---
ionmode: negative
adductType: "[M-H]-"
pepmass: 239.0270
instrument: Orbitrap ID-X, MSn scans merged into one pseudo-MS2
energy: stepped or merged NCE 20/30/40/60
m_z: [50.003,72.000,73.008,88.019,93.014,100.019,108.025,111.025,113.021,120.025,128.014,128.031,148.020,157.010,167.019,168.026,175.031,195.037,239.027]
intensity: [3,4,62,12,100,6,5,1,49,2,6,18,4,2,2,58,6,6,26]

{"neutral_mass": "240.0346", "candidate_formulas": "C6H5FN8S (+0.4 ppm), C7H11Cl2FN4 (-0.8 ppm), C10H6F2N2O3 (-1.5 ppm), C6H13N2O4PS (+3.8 ppm); 12 CHNOPSFCl formulas within 5 ppm", "formula": "C10H6F2N2O3", "neutral_losses": "CO2 (carbon dioxide) to 195.037", "groups": "carboxylic acid, benzene ring, pyrazole, aryl fluoride", "smiles": "Fc1cc(F)ccc1-n1cc(O)c(C(=O)O)n1"}
